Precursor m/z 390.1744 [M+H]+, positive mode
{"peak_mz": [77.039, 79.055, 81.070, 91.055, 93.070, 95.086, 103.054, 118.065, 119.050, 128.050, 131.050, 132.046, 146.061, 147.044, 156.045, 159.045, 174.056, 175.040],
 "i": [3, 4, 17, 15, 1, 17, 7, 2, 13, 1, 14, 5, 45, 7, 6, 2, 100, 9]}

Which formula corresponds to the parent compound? C21H27NO4S
Major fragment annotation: 174.056 C10H8NO2+, 146.061 C9H8NO+, 95.086 C7H11+
Write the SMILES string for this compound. CS(=O)(=O)Cc1c(C(=O)NC2CCCCC23CCCC3)oc2ccccc12
Instrument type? Bruker timsTOF Pro 2
Which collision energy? 60 eV
CCS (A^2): 195.8
